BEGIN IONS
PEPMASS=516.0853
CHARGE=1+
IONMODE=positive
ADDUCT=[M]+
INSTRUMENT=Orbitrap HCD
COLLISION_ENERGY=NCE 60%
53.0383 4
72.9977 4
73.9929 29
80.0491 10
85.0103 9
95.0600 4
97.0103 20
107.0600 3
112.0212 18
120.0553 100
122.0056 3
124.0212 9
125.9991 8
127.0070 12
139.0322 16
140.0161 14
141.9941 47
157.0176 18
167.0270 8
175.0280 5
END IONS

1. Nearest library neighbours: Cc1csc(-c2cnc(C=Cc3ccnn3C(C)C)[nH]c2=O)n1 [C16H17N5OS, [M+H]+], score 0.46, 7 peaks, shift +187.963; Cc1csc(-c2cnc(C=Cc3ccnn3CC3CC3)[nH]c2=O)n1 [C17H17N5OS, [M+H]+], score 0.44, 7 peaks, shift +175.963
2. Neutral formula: C19H18N9O5S2+
3. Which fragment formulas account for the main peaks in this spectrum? 157.0176 C4H5N4OS+, 120.0553 C6H6N3+, 112.0212 C5H6NS+
4. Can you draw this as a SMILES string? CON=C(C(=O)NC1C(=O)N2C(C(=O)O)=C(C[n+]3ccn4ncccc43)CSC12)c1nsc(N)n1
5. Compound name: Cefozopran
